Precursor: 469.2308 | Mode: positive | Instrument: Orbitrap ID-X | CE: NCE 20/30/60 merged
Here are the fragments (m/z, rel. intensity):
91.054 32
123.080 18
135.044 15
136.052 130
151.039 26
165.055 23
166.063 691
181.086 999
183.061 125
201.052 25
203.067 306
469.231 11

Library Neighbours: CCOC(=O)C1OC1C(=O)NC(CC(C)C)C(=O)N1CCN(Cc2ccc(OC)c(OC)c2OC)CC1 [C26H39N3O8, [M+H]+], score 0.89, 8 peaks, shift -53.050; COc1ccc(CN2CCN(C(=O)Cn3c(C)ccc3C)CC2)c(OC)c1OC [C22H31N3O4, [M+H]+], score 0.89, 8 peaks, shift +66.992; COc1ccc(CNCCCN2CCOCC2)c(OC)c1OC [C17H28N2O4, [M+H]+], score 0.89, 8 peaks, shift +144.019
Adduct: [M+H]+
Formula: C27H30F2N2O3
Class: Diphenylmethanes
Smiles: COc1ccc(CN2CCN(C(c3ccc(F)cc3)c3ccc(F)cc3)CC2)c(OC)c1OC
Name: lomerizine
